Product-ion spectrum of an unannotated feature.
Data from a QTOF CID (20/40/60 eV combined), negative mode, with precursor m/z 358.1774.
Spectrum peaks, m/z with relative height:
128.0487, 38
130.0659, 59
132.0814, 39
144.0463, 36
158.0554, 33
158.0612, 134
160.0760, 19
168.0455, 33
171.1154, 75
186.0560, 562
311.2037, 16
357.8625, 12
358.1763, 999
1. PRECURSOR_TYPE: [M-H]-
2. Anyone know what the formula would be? C19H25N3O4
3. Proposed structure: C1Cc2ccccc2N(CC(=O)N2CCN(C(C)CC(=O)O)CC2)C1=O
